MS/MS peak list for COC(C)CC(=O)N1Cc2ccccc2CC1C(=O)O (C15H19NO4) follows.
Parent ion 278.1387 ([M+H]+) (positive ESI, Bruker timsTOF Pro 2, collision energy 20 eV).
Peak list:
132.0812 28 C9H10N+
176.0717 16 C10H10NO2+
178.0868 100 C10H12NO2+
200.1075 5 C13H14NO+
232.1351 2 C14H18NO2+
246.1138 8 C14H16NO3+
278.1385 12 C15H20NO4+
